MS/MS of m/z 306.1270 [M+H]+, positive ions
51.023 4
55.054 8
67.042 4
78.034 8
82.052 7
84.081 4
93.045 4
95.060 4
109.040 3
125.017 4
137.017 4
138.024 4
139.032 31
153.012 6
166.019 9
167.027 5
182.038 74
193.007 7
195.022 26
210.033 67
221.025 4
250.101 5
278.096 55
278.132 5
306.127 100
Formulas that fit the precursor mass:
C15H19N3O2S (-0.2 ppm), C10H22F2NO5P (-2.1 ppm), C8H22ClFN5O2P (+4.4 ppm), C8H16FN9OS (+4.8 ppm); 22 CHNOPSFCl formulas within 5 ppm
Which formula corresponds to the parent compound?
C15H19N3O2S
Ion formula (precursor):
C15H20N3O2S+
Note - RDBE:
8
Predicted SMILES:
CCC1(CNC(=O)c2cnc3c(c2)NC(=O)CS3)CCC1
Instrument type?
Orbitrap ID-X, MSn scans merged into one pseudo-MS2
Collision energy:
merged NCE 20/40/45/60
